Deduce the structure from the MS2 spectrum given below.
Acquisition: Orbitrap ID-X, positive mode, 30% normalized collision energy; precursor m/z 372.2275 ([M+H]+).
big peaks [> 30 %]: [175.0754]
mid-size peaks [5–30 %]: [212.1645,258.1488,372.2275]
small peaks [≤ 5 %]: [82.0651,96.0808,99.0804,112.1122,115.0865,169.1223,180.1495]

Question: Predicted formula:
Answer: C21H29N3O3
Question: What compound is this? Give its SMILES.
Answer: CCN1CCN(C2CCN(C(=O)c3cccc(C4CCOC4)c3)CC2)C1=O
